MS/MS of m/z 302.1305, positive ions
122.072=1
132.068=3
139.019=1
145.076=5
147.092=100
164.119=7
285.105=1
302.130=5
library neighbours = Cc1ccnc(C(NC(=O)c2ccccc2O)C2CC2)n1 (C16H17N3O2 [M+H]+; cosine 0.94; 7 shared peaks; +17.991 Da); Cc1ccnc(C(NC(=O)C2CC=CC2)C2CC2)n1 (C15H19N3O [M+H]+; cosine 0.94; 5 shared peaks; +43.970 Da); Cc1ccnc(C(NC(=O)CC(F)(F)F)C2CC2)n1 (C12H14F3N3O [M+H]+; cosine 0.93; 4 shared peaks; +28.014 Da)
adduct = [M+H]+
candidate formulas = C11H19F4N3S (-1.2 ppm), C16H16FN3O2 (+1.9 ppm), C13H17F2N3O3 (-1.9 ppm), C8H20FN5O4S (+4.1 ppm), C11H19N5O3S (+7.8 ppm); 32 CHNOPSFCl formulas within 10 ppm
formula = C16H16FN3O2
fragments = 164.119 C9H14N3+; 145.076 C9H9N2+; 132.068 C8H8N2+
smiles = Cc1ccnc(C(NC(=O)c2c(O)cccc2F)C2CC2)n1
instrument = Bruker timsTOF Pro 2
collision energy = 20 eV
ccs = 170.0
